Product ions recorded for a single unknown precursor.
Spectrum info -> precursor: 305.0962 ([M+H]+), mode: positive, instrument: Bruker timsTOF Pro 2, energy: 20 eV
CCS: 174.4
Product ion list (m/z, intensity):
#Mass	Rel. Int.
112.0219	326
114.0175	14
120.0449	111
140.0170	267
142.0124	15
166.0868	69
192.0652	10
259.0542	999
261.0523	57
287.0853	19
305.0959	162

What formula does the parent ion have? C15H17N2O3S+
What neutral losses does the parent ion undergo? C2H6O (ethanol) to 259.0542
Candidate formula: C15H16N2O3S
What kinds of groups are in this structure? ester; amide; benzene ring; thiazole
Suggested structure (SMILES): CCOC(=O)c1ccccc1NC(=O)Cc1csc(C)n1
